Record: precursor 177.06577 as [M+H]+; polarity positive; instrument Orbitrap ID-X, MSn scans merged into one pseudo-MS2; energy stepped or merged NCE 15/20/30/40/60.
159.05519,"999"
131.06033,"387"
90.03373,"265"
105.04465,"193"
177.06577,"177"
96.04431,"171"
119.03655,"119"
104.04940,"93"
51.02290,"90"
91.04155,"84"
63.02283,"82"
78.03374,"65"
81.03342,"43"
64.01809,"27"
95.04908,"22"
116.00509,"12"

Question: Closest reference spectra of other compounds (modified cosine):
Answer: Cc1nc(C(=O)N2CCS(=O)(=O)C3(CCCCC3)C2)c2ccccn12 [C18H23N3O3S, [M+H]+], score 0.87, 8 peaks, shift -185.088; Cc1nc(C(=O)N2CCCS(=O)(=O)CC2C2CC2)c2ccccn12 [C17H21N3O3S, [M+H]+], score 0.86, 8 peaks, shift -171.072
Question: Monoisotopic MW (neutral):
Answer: 176.0586
Question: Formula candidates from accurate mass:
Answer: C9H8N2O2 (-0.5 ppm), C4H9ClN6 (+4.4 ppm)
Question: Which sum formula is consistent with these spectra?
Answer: C9H8N2O2
Question: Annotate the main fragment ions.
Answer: 159.05519 C9H7N2O+; 131.06033 C8H7N2+
Question: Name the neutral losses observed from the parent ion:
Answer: H2O (water) to 159.05519; CH2O2 (formic acid (or H2O + CO)) to 131.06033
Question: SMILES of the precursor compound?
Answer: Cc1nc(C(=O)O)c2ccccn12
Question: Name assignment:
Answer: 3-methylimidazo[1,5-a]pyridine-1-carboxylic acid
